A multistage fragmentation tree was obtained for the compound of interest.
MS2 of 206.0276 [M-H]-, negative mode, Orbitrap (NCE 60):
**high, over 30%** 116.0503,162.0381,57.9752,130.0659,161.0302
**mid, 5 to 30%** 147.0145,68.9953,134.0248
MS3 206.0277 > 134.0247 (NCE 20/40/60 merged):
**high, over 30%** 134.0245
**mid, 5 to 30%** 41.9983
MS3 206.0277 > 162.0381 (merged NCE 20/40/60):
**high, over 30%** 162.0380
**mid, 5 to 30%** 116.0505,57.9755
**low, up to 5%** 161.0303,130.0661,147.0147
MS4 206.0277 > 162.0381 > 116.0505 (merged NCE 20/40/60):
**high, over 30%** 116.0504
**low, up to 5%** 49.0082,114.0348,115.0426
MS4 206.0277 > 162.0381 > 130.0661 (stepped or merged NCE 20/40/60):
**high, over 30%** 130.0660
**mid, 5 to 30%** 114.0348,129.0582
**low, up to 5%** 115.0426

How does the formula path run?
C10H8NO2S- -(CO2)-> C9H8NS- -(CH2S)-> C8H6N-
C10H8NO2S- -(CO2)-> C9H8NS- -(S)-> C9H8N-
Formula	C10H9NO2S
Smiles	Cc1ccnc2sc(C(=O)O)c(C)c12
Name	3,4-dimethylthieno[2,3-b]pyridine-2-carboxylic acid
